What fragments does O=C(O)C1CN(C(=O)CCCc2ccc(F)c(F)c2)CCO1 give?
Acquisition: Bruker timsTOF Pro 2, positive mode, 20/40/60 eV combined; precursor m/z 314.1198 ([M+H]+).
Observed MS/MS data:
314.120 | 277; 268.115 | 85; 183.063 | 355; 165.052 | 176; 145.046 | 66; 132.066 | 664; 127.036 | 999; 86.061 | 353
